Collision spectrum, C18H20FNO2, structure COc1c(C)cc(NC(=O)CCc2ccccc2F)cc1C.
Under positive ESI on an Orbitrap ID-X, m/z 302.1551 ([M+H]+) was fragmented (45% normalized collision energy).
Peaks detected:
# Abundant, above 30% of base peak
123.060,137.083,152.107
# Less abundant, 5-30%
109.045,120.081,121.089,135.080
# Low abundance, below 5%
68.049,103.054,150.091,302.155
